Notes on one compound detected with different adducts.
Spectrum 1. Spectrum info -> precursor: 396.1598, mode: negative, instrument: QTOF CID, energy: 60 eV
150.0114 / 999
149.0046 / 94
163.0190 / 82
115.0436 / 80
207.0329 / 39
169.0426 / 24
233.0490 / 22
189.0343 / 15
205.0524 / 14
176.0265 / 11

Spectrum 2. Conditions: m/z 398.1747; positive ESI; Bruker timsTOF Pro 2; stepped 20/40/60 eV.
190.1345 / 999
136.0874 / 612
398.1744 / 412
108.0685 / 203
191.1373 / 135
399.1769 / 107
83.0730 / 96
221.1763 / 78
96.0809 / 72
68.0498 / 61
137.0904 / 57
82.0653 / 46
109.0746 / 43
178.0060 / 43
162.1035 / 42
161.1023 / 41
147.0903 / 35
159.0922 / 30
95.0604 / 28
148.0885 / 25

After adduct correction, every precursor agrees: 397.1671 from 396.1598 as [M-H]-, 397.1674 from 398.1747 as [M+H]+.
Question: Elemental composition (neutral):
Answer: C21H24ClN5O
Question: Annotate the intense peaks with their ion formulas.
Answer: from the [M+H]+ precursor, 221.1763 C12H21N4+, 190.1345 C11H16N3+, 136.0874 C7H10N3+, 108.0685 C6H8N2+, 83.0730 C5H9N+
Question: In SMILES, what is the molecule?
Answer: Cc1cc(CN2CCC(N(C)C(=O)c3[nH]c4ccccc4c3Cl)CC2)ncn1
